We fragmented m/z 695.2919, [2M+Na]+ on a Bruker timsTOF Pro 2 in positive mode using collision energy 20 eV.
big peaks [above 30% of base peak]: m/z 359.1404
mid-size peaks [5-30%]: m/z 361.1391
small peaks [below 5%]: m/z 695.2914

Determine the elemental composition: C17H24N2O3S
